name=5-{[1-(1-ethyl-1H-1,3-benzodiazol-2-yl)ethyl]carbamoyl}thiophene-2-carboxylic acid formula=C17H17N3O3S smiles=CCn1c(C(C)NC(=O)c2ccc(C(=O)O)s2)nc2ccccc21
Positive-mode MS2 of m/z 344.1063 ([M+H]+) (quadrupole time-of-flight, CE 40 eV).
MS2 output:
92.051 [3];
119.061 [2];
145.077 [39];
147.092 [5];
154.981 [11];
158.085 [7];
173.108 [100]
CCS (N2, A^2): 184.8
